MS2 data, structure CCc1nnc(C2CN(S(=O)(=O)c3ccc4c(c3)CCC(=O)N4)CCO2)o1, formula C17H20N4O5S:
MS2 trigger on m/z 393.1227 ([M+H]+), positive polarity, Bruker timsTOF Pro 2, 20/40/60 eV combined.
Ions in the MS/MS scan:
**strong (30-100%)** 393.124 / 146.061 / 162.056 / 210.023 / 118.066
**medium (5-30%)** 134.061 / 91.055 / 117.058
